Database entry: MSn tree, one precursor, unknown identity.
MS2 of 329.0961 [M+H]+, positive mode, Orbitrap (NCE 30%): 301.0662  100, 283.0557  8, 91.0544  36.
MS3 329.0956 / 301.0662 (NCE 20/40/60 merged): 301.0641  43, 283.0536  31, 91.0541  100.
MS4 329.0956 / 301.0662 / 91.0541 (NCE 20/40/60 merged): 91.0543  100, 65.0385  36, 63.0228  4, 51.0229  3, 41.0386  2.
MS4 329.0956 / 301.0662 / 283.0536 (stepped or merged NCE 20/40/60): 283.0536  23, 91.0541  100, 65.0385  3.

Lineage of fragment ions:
C17H17N2O3S+, minus C2H4 gives C15H13N2O3S+, minus C8H6N2O3S gives C7H7+
C17H17N2O3S+, minus C2H4 gives C15H13N2O3S+, minus H2O gives C15H11N2O2S+
{"formula": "C17H16N2O3S", "smiles": "c1cccc(Cn2cnc3c(C(=O)OCC)sc(C)c3c2=O)c1"}
